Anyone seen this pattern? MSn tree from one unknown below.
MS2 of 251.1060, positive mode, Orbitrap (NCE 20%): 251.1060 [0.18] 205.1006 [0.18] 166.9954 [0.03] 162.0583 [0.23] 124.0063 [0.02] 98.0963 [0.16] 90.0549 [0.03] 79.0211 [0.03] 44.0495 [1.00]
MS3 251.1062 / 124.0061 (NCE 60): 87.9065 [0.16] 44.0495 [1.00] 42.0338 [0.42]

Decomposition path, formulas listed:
C9H19N2O4S+, minus C7H13NO gives C2H6NO3S+
1. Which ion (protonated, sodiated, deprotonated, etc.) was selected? [M+H]+
2. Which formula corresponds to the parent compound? C9H18N2O4S
3. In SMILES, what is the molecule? CC1CCCCN1S(=O)(=O)N(C)CC(=O)O
